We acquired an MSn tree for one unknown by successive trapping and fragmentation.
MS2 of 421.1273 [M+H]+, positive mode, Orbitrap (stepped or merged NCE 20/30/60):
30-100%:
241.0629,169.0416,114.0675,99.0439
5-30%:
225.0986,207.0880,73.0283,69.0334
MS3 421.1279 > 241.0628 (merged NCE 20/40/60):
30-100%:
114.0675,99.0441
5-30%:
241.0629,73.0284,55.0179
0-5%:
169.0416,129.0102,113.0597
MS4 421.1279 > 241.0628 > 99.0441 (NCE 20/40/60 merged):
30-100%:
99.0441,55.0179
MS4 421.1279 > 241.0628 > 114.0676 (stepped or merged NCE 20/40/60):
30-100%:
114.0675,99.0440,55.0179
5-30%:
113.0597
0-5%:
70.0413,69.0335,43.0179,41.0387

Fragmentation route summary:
C19H22ClN4O5+ -(C7H8N4O2)-> C12H14ClO3+ -(C7H7ClO)-> C5H7O2+
C19H22ClN4O5+ -(C7H8N4O2)-> C12H14ClO3+ -(C6H4ClO)-> C6H10O2+
1. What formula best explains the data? C19H21ClN4O5
2. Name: Etofylline clofibrate
3. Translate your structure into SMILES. O=C(OCCn1cnc2c1c(=O)n(C)c(=O)n2C)C(C)(C)Oc1ccc(Cl)cc1
